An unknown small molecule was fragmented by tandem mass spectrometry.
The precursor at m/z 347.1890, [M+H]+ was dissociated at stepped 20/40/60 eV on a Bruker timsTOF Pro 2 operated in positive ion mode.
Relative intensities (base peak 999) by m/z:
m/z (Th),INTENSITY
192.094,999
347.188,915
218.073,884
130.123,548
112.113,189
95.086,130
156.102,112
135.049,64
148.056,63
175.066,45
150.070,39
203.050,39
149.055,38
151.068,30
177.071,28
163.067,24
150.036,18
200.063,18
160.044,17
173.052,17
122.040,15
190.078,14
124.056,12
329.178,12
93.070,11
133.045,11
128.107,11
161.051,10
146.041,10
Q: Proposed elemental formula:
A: C18H23FN4O2
Q: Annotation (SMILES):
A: Cn1nc(NC(=O)N2CC(C)(C)CC2CO)cc1-c1ccc(F)cc1
